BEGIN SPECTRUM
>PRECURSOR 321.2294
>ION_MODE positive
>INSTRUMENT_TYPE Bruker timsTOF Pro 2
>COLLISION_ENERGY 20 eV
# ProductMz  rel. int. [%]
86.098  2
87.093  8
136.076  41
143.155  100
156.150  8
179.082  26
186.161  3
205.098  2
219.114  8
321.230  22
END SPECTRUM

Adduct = [M+H]+
Formula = C17H28N4O2
Smiles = C1CN(C(=O)NCc2c(C)cc(C)[nH]c2=O)CCN1C(C)(C)C
